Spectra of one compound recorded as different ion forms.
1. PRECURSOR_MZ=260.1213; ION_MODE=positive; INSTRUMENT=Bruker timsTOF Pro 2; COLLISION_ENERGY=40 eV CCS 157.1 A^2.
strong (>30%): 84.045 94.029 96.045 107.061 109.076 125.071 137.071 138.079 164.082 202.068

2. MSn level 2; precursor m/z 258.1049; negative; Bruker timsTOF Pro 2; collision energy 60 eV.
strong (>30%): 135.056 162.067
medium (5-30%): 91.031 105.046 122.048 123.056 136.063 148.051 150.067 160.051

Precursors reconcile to 259.1140 from 260.1213 as [M+H]+, 259.1122 from 258.1049 as [M-H]-.
Formula: C11H15F2N3O2
Fragments: from the [M+H]+ precursor, 138.079 C7H10N2O+; 137.071 C7H9N2O+; 125.071 C6H9N2O+; 109.076 C6H9N2+; 107.061 C6H7N2+
Smiles: Cc1nc(O)c2c(n1)CN(CC(C)(O)C(F)F)C2
